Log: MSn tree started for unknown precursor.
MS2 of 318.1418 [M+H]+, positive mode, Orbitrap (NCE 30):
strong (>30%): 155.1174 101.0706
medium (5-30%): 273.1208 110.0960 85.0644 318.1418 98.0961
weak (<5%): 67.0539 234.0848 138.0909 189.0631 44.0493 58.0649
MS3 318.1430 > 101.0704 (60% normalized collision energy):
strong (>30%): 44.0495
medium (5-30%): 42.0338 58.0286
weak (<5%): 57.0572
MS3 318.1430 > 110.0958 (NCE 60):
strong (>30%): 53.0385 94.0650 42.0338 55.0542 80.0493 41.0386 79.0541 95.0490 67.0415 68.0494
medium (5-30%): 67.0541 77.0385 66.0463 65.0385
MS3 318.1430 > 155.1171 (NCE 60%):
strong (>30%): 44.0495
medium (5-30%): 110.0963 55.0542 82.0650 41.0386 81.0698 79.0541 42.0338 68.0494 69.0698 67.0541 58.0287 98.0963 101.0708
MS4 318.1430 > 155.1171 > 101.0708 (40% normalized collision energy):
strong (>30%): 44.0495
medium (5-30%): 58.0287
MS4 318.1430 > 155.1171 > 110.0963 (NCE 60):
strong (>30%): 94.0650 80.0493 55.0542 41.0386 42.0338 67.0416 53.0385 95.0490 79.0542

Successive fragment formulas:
C14H19F3N3O2+ -(C10H10F3NO)-> C4H9N2O+
C14H19F3N3O2+ -(C7H7F3N2O2)-> C7H12N+
C14H19F3N3O2+ -(C6H4F3NO)-> C8H15N2O+ -(C4H6)-> C4H9N2O+
C14H19F3N3O2+ -(C6H4F3NO)-> C8H15N2O+ -(CH3NO)-> C7H12N+
1. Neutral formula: C14H18F3N3O2
2. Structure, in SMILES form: NC(=O)CN1CCCC(COc2ncccc2C(F)(F)F)C1
